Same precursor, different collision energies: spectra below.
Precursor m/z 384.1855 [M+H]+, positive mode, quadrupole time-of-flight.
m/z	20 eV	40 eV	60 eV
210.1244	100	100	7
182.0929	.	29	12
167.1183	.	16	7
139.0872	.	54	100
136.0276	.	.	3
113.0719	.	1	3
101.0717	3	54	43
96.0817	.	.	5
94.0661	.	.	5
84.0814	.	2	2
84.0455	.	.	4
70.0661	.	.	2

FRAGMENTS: 182.0929 C8H12N3O2+, 167.1183 C9H15N2O+, 101.0717 C4H9N2O+
FORMULA: C17H23F2N5O3
SMILES: c1ccc(NC(=O)N2CCC(N3CCCNC3=O)CC2)c(OCC(F)F)n1
